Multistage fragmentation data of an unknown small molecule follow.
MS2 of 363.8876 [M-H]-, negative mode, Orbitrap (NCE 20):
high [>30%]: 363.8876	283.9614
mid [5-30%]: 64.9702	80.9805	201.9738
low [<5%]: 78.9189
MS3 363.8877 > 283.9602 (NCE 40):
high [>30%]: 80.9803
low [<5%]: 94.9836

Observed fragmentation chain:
C11H8BrClNO2S2- -(BrH)-> C11H7ClNO2S2-
Formula	C11H9BrClNO2S2
Smiles	O=S(=O)(NCc1ccc(Cl)cc1)c1ccc(Br)s1
